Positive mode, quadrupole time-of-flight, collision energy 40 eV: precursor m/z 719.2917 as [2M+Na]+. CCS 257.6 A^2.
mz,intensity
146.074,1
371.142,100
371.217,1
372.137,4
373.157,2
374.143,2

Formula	C18H24N2O3S
